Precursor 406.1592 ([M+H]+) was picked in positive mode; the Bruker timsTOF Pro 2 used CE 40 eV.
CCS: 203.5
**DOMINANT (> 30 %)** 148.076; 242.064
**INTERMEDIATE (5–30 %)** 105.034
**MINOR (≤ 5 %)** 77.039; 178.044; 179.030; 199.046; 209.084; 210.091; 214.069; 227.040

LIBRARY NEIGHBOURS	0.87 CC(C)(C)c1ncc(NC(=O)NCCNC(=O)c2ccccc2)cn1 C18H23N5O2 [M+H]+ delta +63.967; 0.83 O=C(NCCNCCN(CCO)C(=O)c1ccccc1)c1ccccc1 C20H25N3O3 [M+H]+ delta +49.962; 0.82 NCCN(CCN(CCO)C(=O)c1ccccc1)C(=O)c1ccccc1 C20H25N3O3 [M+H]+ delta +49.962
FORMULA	C23H23N3O2S
FRAGMENTS	242.064 C14H12NOS+; 227.040 C13H9NOS+; 214.069 C13H12NS+; 178.044 C8H8N3S+; 148.076 C9H10NO+; 105.034 C7H5O+
DIAGNOSTIC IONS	105.034 = benzoyl
SMILES	Cc1ccc(C)c(Sc2ncccc2C(=O)NCCNC(=O)c2ccccc2)c1
